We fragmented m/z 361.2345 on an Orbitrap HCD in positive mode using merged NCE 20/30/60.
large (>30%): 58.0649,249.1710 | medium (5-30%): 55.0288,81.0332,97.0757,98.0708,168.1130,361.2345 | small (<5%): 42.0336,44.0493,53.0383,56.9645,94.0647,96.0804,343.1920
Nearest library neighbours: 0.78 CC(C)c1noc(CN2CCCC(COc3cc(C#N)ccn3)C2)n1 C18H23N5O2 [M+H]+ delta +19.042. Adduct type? [M+NH4]+. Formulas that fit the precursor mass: C18H25N5O2 (-0.4 ppm), C10H27ClFN9O (-1.3 ppm), C12H31Cl2N7 (-3.3 ppm), C13H25F4N5O (+3.4 ppm), C17H29NO6 (+3.5 ppm); 14 CHNOPSFCl formulas within 5 ppm. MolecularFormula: C18H25N5O2. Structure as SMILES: CC(C)(C)OC(=O)N1CCCN(c2cc(-c3ccncc3)[nH]n2)CC1.
